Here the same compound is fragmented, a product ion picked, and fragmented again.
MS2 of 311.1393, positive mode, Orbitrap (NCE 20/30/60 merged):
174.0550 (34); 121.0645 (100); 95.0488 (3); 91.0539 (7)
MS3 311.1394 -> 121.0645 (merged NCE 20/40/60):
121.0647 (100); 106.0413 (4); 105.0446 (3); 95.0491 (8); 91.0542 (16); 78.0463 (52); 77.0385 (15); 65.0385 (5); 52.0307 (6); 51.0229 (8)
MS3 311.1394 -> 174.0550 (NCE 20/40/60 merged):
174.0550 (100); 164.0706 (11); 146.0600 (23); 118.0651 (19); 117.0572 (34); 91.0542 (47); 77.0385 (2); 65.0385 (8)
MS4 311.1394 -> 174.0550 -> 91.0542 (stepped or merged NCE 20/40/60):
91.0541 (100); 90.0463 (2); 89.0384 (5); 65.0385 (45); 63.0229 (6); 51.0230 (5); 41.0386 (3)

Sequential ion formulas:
C18H19N2O3+ -(C10H10N2O2)-> C8H9O+
C18H19N2O3+ -(C8H11NO)-> C10H8NO2+ -(C3HNO2)-> C7H7+
{"adduct": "[M+H]+", "formula": "C18H18N2O3", "name": "N-[(4-METHOXYPHENYL)METHYL]-1-METHYL-2-OXO-2,3-DIHYDRO-1H-INDOLE-5-CARBOXAMIDE", "smiles": "COc1ccc(CNC(=O)c2ccc3c(c2)CC(=O)N3C)cc1"}
